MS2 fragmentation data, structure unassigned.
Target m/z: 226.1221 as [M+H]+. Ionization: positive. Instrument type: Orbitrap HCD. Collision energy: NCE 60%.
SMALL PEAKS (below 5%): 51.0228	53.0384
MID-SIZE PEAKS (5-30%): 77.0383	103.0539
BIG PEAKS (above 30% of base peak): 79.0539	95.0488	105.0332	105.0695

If [M+H]+ is correct, the neutral compound is 226.1221 - 1.0073 = 225.1148 Da.
6 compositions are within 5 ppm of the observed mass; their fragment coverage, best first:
C15H15NO -2.4 ppm, 100%
C5H13F2N7O -0.6 ppm, 99%
C7H17ClFN5 -3.7 ppm, 65%
C8H12FN7 +4.5 ppm, 62%
Tie-break: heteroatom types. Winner C15H15NO (-2.4 ppm, RDBE 9); runner-up C5H13F2N7O needs more element kinds.
Explained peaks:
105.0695 C8H9+, loss of C7H7NO
105.0332 C7H5O+, loss of C8H11N; benzoyl
103.0539 C8H7+, loss of C7H9NO
79.0539 C6H7+, loss of C9H9NO
77.0383 C6H5+, loss of C9H11NO; phenyl
Is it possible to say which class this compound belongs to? Benzenoids / Benzene and substituted derivatives
Here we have N-phenethylbenzamide, C15H15NO, whose SMILES is O=C(NCCc1ccccc1)c1ccccc1.
